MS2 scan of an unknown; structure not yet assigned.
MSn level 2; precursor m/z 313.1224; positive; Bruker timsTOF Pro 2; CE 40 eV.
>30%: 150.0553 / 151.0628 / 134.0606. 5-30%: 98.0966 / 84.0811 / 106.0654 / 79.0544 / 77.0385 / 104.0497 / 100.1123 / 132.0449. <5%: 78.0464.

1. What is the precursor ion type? [M+H]+
2. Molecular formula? C14H20N2O4S
3. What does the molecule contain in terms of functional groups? carboxylic acid; aniline nitrogen; sulfonamide; benzene ring; piperidine
4. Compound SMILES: CC1CCCN(S(=O)(=O)N(C)c2ccc(C(=O)O)cc2)C1
